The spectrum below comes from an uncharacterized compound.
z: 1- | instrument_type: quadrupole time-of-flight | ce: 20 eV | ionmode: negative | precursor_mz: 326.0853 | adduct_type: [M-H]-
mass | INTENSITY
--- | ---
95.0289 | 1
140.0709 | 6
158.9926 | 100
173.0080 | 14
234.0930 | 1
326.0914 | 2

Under [M-H]-, neutral M equals 326.0853 + 1.0073 = 327.0926 Da.
10 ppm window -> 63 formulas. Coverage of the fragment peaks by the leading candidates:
C8H15F2N7O3S +0.2 ppm, 100%
C12H16F3NO6 -1.2 ppm, 100%
C11H17N7OS2 -3.1 ppm, 100%
C15H18FNO4S -4.5 ppm, 100%
Fragments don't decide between C15H18FNO4S and C12H16F3NO6 here. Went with C15H18FNO4S (-4.5 ppm, RDBE 7).
Given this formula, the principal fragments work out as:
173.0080 C7H6FO2S-, loss of C8H11NO2
158.9926 C6H4FO2S-, loss of C9H13NO2
140.0709 C7H10NO2-, loss of C8H7FO2S
Identification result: N-[2-(4-fluorobenzenesulfonyl)ethyl]-5-oxaspiro[2.4]heptane-1-carboxamide (C15H18FNO4S) with SMILES O=C(NCCS(=O)(=O)c1ccc(F)cc1)C1CC12CCOC2.
